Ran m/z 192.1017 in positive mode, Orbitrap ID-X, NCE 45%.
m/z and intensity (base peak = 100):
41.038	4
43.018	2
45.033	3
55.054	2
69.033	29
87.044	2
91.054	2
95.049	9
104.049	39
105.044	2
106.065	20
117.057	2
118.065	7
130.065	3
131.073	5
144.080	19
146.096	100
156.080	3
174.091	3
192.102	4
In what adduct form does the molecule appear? [M+H]+. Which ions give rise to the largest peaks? 146.096 C10H12N+, 144.080 C10H10N+, 131.073 C9H9N+, 118.065 C8H8N+, 106.065 C7H8N+, 104.049 C7H6N+, 69.033 C4H5O+, 41.038 C3H5+. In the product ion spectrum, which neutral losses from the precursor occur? CH2O2 (formic acid (or H2O + CO)) to 146.096; C3H6O2 (C3H6O2 (methyl acetate or propionic acid)) to 118.065; C4H8O2 (C4H8O2) to 104.049. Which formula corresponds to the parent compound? C11H13NO2. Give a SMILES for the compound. O=C(O)C1CCN(c2ccccc2)C1.
